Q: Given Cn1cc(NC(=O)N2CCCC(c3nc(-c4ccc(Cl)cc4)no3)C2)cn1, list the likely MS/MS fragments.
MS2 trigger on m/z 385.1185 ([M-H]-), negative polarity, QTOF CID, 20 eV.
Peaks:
96.0452:3.6(C5H6NO-)  122.0353:2.4(C5H4N3O-)  139.0624:9.8(C5H7N4O-)  165.0770:4.6(C7H9N4O-)  218.0253:6.5  233.0486:100.0(C12H10ClN2O-)  262.0764:9.9(C13H13ClN3O-)  288.0541:2.9(C14H11ClN3O2-)  385.1197:14.1(C18H18ClN6O2-)
Ion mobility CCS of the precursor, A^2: 201.4
